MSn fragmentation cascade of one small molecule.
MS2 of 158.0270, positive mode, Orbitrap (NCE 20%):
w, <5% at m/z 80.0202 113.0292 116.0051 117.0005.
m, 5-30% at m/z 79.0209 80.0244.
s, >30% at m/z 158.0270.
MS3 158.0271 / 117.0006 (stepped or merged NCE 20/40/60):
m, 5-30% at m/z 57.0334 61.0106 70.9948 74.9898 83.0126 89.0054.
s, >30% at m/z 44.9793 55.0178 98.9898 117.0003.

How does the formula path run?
C6H8NO2S+, minus C2H3N gives C4H5O2S+
adduct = [M+H]+
formula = C6H7NO2S
smiles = Cc1ncc(CC(=O)O)s1
